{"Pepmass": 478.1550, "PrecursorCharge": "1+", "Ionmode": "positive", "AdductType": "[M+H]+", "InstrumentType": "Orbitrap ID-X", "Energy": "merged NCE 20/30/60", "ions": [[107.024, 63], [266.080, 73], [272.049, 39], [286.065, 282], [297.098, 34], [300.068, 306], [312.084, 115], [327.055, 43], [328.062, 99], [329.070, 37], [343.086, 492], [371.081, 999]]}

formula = C24H23N5O4S
smiles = COc1ccccc1-c1nc(SCC(=O)Nc2ccccc2C)c2c(=O)n(C)c(=O)n(C)c2n1
